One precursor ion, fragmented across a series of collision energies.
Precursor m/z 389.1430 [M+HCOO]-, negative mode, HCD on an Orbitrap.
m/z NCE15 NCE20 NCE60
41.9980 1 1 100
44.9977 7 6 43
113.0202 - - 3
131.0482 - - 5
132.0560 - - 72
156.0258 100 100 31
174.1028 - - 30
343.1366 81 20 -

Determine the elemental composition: C18H18F2N4O
Proposed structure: CCCn1c(CCNC(=O)c2cc(F)cc(F)c2)nc2cccnc21
What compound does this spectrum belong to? 3,5-DIFLUORO-N-(2-{3-PROPYL-3H-IMIDAZO[4,5-B]PYRIDIN-2-YL}ETHYL)BENZAMIDE
